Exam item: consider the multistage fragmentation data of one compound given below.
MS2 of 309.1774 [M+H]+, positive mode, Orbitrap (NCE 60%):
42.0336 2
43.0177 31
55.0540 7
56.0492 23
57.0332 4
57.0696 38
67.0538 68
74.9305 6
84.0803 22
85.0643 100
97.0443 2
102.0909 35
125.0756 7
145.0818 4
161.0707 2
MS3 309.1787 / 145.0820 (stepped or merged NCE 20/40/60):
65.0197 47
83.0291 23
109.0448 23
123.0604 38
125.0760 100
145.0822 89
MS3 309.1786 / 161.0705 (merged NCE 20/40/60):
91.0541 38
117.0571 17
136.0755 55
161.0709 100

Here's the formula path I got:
C14H24F3N2O2+, minus C6H13FN2O2 gives C8H11F2+
formula	C14H23F3N2O2
smiles	C(=O)(NCC1CCCC(C(F)(F)F)C1)NCC1CCCO1
